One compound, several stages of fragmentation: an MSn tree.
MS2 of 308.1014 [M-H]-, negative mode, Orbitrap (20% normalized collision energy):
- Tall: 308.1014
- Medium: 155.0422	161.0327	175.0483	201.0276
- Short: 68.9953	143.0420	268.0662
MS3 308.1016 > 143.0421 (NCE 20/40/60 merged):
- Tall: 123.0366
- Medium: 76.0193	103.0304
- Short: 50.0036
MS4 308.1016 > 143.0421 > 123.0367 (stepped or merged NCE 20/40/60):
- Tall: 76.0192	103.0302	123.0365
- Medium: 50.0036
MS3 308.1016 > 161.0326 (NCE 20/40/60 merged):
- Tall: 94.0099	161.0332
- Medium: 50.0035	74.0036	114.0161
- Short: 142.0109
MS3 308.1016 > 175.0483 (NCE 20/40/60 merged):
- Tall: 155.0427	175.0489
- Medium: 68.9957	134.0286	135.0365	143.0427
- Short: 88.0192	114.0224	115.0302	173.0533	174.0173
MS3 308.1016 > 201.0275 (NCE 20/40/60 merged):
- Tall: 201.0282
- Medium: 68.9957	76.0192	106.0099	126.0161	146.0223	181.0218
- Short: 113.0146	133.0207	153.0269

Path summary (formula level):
C15H13F3N3O- -(C9H8FNO)-> C6H5F2N2- -(FH)-> C6H4FN2-
C15H13F3N3O- -(C9H9NO)-> C6H4F3N2-
C15H13F3N3O- -(C8H7NO)-> C7H6F3N2-
{"formula": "C15H14F3N3O", "smiles": "O=C(CNc1ccc(C(F)(F)F)cn1)NCc1ccccc1"}
